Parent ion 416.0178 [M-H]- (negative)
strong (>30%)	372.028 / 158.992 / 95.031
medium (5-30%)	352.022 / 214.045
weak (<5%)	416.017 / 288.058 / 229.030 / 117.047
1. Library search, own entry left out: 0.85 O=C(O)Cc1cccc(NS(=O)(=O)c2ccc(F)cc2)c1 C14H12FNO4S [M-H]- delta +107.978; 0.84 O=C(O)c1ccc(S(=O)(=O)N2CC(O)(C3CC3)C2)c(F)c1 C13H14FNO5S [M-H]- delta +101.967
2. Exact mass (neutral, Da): 417.0253
3. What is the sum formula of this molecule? C18H12FN3O4S2
4. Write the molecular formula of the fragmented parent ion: C18H11FN3O4S2-
5. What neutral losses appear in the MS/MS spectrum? CO2 (carbon dioxide) to 372.028
6. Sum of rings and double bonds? 14
7. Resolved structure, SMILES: c12nc(-c3ccc(NS(=O)(=O)c4ccc(F)c(C(=O)O)c4)cc3)cn1ccs2
8. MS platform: Bruker timsTOF Pro 2
9. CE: 20/40/60 eV combined
10. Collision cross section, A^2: 189.6
